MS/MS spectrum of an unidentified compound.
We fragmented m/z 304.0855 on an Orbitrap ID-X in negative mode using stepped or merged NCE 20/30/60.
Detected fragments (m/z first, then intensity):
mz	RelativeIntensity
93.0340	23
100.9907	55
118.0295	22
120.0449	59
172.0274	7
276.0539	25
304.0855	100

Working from [M-H]-: M = 304.0855 + 1.0073 = 305.0928 Da.
Accurate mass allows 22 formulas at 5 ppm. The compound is C15H16ClN3O2 (-1.1 ppm, 9 rings plus double bonds).
Annotated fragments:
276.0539 C13H11ClN3O2-, loss of ethylene (C2H4)
172.0274 C6H7ClN3O-, loss of C9H8O
120.0449 C7H6NO-, loss of C8H9ClN2O
118.0295 C7H4NO-, loss of C8H11ClN2O
100.9907 C3H2ClN2-, loss of C12H13NO2
93.0340 C6H5O-, loss of C9H10ClN3O
Bond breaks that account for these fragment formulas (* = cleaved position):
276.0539 *Oc1ccccc1C(*)NC(=O)C(C)n1cc(Cl)cn1
172.0274 *NC(=O)C(C)n1cc(Cl)cn1
100.9907 *n1cc(Cl)cn1
93.0340 *Oc1ccccc1*
Best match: c1cccc2c1OCCC2NC(=O)C(C)n1cc(Cl)cn1 [C15H16ClN3O2]
